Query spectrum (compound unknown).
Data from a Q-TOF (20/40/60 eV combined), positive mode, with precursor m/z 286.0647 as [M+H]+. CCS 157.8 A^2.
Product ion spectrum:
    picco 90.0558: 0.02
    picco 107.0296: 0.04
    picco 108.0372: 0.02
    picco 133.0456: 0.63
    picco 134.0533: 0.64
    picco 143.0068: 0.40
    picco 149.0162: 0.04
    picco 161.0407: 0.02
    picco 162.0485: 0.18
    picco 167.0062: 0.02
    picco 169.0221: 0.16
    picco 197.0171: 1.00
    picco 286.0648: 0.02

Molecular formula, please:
C13H13ClFNO3
Structure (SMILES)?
CN(CC(=O)O)C(=O)C1CC1c1c(F)cccc1Cl
Which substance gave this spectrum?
2-{1-[2-(2-chloro-6-fluorophenyl)cyclopropyl]-N-methylformamido}acetic acid
